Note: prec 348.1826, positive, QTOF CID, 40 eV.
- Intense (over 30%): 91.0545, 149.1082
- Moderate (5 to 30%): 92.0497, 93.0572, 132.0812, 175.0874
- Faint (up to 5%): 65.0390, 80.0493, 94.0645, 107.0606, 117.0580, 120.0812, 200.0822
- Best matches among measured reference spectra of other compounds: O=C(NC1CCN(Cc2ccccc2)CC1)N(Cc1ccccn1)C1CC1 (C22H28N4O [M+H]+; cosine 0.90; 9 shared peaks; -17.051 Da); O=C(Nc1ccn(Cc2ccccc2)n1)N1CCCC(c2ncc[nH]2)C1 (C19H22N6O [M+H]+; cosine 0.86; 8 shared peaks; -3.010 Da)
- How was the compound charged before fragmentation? [M+H]+
- Deduce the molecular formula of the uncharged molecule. C20H21N5O
- Which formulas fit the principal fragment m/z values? 200.0822 C11H10N3O+, 175.0874 C10H11N2O+, 149.1082 C9H13N2+, 132.0812 C9H10N+, 94.0645 C6H8N+, 93.0572 C6H7N+, 92.0497 C6H6N+, 91.0545 C7H7+
- Suggested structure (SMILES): O=C(Nc1ccn(Cc2ccccc2)n1)N(Cc1ccccn1)C1CC1
- Identify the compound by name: 3-(1-benzyl-1H-pyrazol-3-yl)-1-cyclopropyl-1-[(pyridin-2-yl)methyl]urea
